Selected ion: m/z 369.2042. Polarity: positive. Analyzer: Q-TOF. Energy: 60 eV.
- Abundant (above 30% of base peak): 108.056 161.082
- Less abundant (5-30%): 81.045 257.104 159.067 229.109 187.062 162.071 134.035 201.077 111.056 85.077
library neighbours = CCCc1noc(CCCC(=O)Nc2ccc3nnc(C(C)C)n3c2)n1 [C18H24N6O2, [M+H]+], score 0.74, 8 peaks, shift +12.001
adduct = [M+H]+
neutral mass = 368.1961
candidate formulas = C16H33O7P (+1.4 ppm), C19H24N6O2 (+2.3 ppm), C15H29FN2O7 (+2.8 ppm), C17H23F3N6 (+8.9 ppm); 53 CHNOPSFCl formulas within 10 ppm
formula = C19H24N6O2
fragments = 161.082 C8H9N4+; 108.056 C5H6N3+; 81.045 C4H5N2+
groups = amide, pyridine
smiles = CCCc1noc(CCCC(=O)Nc2ccc3nnc(C4CCC4)n3c2)n1
